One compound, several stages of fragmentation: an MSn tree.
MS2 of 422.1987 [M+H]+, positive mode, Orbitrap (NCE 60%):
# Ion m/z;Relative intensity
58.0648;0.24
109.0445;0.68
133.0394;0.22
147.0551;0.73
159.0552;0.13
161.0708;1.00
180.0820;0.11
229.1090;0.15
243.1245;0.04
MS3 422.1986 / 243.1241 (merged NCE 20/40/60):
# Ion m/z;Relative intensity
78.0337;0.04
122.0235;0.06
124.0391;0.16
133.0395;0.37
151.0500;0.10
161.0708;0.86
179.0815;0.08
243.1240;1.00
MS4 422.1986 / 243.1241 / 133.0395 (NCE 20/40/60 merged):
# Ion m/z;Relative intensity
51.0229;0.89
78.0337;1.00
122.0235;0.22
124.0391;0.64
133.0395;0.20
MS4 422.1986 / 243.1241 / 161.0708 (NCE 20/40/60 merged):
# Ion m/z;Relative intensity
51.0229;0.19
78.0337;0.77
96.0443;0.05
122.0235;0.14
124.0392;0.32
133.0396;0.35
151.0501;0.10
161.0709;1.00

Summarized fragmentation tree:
C23H25FN5O2+, minus C10H10FNO gives C13H15N4O+
Formula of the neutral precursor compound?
C23H24FN5O2
Molecular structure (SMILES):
O=C(Cc1ccc(F)cc1)N1CCCN(c2ncccc2-c2nc(C3CC3)no2)CC1
Identified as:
1-{4-[3-(3-CYCLOPROPYL-1,2,4-OXADIAZOL-5-YL)PYRIDIN-2-YL]-1,4-DIAZEPAN-1-YL}-2-(4-FLUOROPHENYL)ETHAN-1-ONE
